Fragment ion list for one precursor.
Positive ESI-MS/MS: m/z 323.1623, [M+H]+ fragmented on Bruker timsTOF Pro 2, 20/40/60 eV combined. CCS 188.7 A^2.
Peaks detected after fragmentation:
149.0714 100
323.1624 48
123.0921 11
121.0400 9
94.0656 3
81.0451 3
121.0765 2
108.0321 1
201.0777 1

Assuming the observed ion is [M+H]+, M is 323.1623 - 1.0073 = 322.1550 Da.
formula_candidates=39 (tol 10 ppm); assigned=C17H18N6O; error=+2.5 ppm; rdbe=12
Subformula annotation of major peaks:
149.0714 C8H9N2O+, loss of C9H10N4
123.0921 C7H11N2+, loss of C10H8N4O
121.0400 C6H5N2O+, loss of C11H14N4
94.0656 C6H8N+, loss of C11H11N5O
Substructures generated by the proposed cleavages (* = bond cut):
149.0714 *C(=O)c1cnn2c1CCCC2
123.0921 *c1cnn2c1CCCC2
94.0656 *Nc1cccc(*)c1
What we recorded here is N-[3-(1-methyl-1H-1,2,4-triazol-3-yl)phenyl]-4H,5H,6H,7H-pyrazolo[1,5-a]pyridine-3-carboxamide, with formula C17H18N6O and SMILES n1(C)cnc(-c2cccc(NC(=O)c3cnn4c3CCCC4)c2)n1.
